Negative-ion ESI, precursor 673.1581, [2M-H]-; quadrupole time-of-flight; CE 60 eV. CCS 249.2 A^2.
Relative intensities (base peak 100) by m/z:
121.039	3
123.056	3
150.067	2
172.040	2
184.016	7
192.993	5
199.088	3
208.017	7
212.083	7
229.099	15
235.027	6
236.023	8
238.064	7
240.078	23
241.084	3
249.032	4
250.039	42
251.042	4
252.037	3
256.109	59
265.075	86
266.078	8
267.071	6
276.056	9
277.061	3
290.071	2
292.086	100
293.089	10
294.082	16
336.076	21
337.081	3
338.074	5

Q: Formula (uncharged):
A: C15H16ClN3O4
Q: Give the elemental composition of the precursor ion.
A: C30H31Cl2N6O8-
Q: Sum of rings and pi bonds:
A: 9
Q: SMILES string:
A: COc1cc(C(=O)Nc2cnn(C(C)(C)C(=O)O)c2)ccc1Cl
